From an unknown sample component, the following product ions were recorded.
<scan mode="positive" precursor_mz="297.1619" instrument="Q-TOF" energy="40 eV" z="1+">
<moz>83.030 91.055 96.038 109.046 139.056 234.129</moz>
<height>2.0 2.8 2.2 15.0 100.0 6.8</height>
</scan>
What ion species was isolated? [M+H]+
Identify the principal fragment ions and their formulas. 234.129 C14H17FNO+; 139.056 C8H8FO+; 109.046 C7H6F+
What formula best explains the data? C15H21FN2O3
Functional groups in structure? amide, alcohol, methoxy, tertiary amine, benzene ring, piperidine, aryl fluoride
Please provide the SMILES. COc1ccc(F)c(CN2CCCC(O)(CC(N)=O)C2)c1
Best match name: 2-{1-[(2-fluoro-5-methoxyphenyl)methyl]-3-hydroxypiperidin-3-yl}acetamide
